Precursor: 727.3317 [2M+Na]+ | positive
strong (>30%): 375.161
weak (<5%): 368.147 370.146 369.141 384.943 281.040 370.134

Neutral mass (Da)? 352.1711
Empirical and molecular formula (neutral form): C17H22F2N4O2
Instrument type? Bruker timsTOF Pro 2
Which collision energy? stepped 20/40/60 eV
CCS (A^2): 252.1
